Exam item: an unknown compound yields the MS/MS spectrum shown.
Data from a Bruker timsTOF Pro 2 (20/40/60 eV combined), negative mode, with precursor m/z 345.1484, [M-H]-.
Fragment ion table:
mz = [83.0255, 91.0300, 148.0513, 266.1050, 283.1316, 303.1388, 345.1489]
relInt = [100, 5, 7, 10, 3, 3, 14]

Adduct [M-H]- -> M = 345.1484 + 1.0073 = 346.1557 Da
formula_candidates=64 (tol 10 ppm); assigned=C16H19FN6O2; error=+0.9 ppm; rdbe=10
Explaining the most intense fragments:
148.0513 C7H6N3O-, loss of C9H12FN3O
91.0300 C5H3N2-, loss of C11H15FN4O2
83.0255 C3H3N2O-, loss of C13H15FN4O
Which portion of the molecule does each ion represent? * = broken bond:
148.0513 *N(C)C(=O)c1cc(C#N)c[nH]1
91.0300 *c1cc(C#N)c[nH]1
83.0255 *c1noc(C)n1
The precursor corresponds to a C16H19FN6O2 species with structure Cc1nc(CN2CC(F)CC2CN(C)C(=O)c2cc(C#N)c[nH]2)no1.
